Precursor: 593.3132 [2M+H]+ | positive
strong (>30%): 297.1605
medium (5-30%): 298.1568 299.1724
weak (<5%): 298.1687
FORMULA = C18H20N2O2
FRAGMENTS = 297.1605 C18H21N2O2+
INSTRUMENT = Bruker timsTOF Pro 2
COLLISION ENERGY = 20 eV
CCS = 269.5
